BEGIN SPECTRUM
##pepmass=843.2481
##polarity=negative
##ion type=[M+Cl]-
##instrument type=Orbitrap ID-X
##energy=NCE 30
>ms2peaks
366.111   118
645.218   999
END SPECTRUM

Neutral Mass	808.2790
Formula	C38H48O19
Class	Phenylpropanoids and polyketides > Flavonoids > Flavonoid glycosides
Smiles	O(c1cc(O)c2c(=O)c(OC3OC(C)C(O)C(O)C3OC3OCC(O)C(O)C3O)c(-c3ccc(OC)cc3)oc2c1CC=C(C)C)C1OC(CO)C(O)C(O)C1O
Name	Epimedin B
